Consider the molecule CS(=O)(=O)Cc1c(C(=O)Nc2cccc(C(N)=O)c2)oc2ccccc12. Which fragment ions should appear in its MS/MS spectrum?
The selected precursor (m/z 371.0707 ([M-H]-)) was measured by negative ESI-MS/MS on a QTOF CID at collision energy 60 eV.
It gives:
63.963 3
78.987 8
117.034 12
119.050 11
130.042 77
143.050 9
145.066 100
CCS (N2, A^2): 187.7
